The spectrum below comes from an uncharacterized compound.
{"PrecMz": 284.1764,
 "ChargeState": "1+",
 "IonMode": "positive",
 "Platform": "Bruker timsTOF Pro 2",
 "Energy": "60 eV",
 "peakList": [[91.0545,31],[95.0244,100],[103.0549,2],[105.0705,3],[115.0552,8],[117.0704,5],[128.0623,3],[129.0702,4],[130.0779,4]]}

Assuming [M+H]+, what neutral mass results? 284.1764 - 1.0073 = 283.1691 Da.
Q: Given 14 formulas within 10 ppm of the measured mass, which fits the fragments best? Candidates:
C9H23ClFN7 +1.3 ppm, 62%
C14H22FN3O2 -1.7 ppm, 92%
C17H21N3O +2.3 ppm, 100%
C10H18FN9 +7.8 ppm, 38%
C14H25N3OS -9.6 ppm, 91%
The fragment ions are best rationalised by C17H21N3O (delta +2.3 ppm, RDBE 9).
Product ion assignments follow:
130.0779 C10H10+, loss of C7H12N3O
129.0702 C10H9+, loss of C7H13N3O
117.0704 C9H9+, loss of C8H13N3O
115.0552 C9H7+, loss of C8H15N3O
105.0705 C8H9+, loss of C9H13N3O
95.0244 C4H3N2O+, loss of C13H19N
91.0545 C7H7+, loss of C10H15N3O
Suggested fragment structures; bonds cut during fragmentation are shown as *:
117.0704 *C(*)(CC)c1ccccc1
115.0552 *C(*)(CC)c1ccccc1
95.0244 *C(=O)c1ccnn1*
Confirmed: CCn1nccc1C(=O)N1CC(CC)(c2ccccc2)C1 (C17H21N3O).
